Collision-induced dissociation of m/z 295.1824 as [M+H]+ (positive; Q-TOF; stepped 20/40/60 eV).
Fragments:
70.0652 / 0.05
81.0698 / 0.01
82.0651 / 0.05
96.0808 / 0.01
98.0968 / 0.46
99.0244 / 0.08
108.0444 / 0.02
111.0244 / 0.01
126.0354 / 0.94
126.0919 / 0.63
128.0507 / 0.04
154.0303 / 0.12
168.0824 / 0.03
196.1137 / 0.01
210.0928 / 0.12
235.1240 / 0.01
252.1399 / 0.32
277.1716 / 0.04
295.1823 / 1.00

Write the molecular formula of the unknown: C16H23FN2O2. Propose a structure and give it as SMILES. CC(C)Oc1ccc(NC(=O)C2CCCNC2C)c(F)c1.
